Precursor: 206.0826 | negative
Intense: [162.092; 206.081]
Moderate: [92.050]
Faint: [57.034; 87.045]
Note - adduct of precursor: [M-H]-. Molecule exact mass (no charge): 207.0895. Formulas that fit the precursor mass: C11H13NO3 (+1.6 ppm), C9H15F2NS (+2.7 ppm), C8H14FNO4 (-3.9 ppm). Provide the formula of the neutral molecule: C11H13NO3. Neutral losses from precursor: CO2 (carbon dioxide) to 162.092. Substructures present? carboxylic acid, amide, benzene ring. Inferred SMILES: CC(C)C(=O)Nc1ccc(C(=O)O)cc1. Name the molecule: 4-(isobutyrylamino)benzoic acid. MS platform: Orbitrap ID-X. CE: NCE 20.
